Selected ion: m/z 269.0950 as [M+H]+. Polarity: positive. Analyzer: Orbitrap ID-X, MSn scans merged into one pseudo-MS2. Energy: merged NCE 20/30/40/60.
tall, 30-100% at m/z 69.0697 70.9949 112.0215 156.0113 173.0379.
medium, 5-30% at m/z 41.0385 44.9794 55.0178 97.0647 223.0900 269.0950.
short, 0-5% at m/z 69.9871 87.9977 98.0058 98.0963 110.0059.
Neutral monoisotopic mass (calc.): 268.0882. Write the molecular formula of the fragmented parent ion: C12H17N2O3S+. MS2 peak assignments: 173.0379 C6H9N2O2S+; 156.0113 C6H6NO2S+; 69.0697 C5H9+. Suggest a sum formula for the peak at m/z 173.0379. C6H9N2O2S+. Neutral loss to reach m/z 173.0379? C6H8O. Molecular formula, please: C12H16N2O3S. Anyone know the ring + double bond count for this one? 6. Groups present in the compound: carboxylic acid; amide; thiazole. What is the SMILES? n1c(CC(=O)O)csc1CNC(=O)C1CCCC1.
